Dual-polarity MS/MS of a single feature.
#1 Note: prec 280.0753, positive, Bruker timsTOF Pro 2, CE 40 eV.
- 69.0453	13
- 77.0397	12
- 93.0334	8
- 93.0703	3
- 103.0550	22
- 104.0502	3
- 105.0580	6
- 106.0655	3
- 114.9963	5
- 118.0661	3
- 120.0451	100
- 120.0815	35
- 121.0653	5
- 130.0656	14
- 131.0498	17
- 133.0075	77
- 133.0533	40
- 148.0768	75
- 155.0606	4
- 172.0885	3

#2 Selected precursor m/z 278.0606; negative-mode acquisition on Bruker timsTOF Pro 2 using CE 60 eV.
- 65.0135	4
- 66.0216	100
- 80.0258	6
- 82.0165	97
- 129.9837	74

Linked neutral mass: 279.0680 from 280.0753 as [M+H]+, 279.0679 from 278.0606 as [M-H]-
Q: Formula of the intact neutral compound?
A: C12H13N3O3S
Q: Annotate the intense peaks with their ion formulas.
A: from the [M-H]- precursor, 129.9837 C3H2N2O2S-; 65.0135 C3HN2-
Q: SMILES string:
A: CC1CN(S(=O)(=O)c2cn[nH]c2)c2ccccc2O1
Q: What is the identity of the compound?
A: 2-methyl-4-(1H-pyrazole-4-sulfonyl)-3,4-dihydro-2H-1,4-benzoxazine
